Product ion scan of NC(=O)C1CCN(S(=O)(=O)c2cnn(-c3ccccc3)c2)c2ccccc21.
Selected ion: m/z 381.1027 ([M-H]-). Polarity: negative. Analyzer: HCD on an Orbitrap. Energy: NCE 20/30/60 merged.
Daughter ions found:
41.998:10 141.045:100 143.061:20 206.015:19 207.023:35 381.103:25
